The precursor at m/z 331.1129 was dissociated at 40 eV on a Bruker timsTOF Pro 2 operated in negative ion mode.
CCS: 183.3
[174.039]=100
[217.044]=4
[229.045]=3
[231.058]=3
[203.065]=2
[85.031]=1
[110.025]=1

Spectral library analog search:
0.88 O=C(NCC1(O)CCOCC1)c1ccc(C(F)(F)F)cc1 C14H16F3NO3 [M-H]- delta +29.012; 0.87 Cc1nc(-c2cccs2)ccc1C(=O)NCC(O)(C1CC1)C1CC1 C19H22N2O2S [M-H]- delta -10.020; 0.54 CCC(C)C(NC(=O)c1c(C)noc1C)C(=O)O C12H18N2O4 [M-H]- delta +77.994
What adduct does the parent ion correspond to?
[M-H]-
Which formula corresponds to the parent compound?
C17H20N2O3S
Any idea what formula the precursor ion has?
C17H19N2O3S-
Fragmentation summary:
229.045 C12H9N2OS-; 217.044 C11H9N2OS-; 174.039 C10H8NS-
Propose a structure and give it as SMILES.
s1cccc1-c1ccc(C(=O)NCC2(O)CCOC2C)c(C)n1
